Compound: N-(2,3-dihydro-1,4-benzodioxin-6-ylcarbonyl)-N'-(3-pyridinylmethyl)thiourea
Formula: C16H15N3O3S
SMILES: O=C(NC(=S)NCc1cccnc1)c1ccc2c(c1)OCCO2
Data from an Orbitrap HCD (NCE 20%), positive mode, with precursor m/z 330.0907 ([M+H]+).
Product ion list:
strong (>30%): 151.0323 [C7H7N2S+] 330.0902 [C16H16N3O3S+]
medium (5-30%): 109.0759 [C6H9N2+] 163.0388 [C9H7O3+] 180.0655 [C9H10NO3+]
